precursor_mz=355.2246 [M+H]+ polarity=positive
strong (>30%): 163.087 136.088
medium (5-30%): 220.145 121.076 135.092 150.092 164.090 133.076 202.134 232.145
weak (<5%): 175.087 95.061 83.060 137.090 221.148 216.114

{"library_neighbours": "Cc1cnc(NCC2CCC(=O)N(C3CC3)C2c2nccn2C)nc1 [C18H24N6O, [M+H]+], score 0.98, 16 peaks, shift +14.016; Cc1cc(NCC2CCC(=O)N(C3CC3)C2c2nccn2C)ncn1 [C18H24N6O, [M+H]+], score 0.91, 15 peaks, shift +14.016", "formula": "C19H26N6O", "fragments": "220.145 C12H18N3O+, 163.087 C9H11N2O+, 136.088 C7H10N3+", "smiles": "Cc1cnc(NCC2CCC(=O)N(C3CC3)C2c2nccn2C)nc1C", "instrument": "Bruker timsTOF Pro 2", "collision_energy": "40 eV", "ccs": "184.1"}
